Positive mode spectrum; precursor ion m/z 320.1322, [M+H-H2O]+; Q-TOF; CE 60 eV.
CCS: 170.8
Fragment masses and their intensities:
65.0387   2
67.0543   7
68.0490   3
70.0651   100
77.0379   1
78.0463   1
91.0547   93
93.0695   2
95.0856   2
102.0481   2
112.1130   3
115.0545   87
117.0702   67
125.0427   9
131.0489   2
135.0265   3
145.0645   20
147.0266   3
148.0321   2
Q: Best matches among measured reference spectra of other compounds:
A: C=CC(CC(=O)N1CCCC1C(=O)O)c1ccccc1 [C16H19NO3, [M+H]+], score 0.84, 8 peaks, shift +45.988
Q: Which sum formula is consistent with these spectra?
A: C17H23NO4S
Q: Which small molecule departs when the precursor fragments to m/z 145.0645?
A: C7H13NO2S
Q: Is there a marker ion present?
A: 91.0547 = benzyl/tropylium; 70.0651 = pyrrolinium (proline/pyrrolidine immonium)
Q: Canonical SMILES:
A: Cc1ccc2c(c1)CC(C(=O)N1CCCC1CC(C)O)S2(=O)=O
